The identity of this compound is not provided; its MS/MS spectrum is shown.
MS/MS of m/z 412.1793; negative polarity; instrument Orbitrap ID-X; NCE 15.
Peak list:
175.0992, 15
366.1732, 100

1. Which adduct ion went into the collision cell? [M+HCOO]-
2. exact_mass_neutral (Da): 367.1808
3. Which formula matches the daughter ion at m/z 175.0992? C9H11N4-
4. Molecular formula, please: C20H22FN5O
5. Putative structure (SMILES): CC(C)c1nnc2ccc(NC(=O)NC3CC(c4cccc(F)c4)C3)cn12
